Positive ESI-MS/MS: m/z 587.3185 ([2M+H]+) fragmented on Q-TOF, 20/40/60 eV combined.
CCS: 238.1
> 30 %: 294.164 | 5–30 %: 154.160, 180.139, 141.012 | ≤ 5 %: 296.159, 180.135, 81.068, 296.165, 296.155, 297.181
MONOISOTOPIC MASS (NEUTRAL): 293.1562
MolecularFormula: C15H23N3OS
Peak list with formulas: 294.164 C15H24N3OS+, 180.139 C11H18NO+, 154.160 C10H20N+, 141.012 C5H5N2OS+
Ring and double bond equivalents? 6
SMILES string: Cc1csc(NC(=O)N2CCCC3(CCCCC3)C2)n1
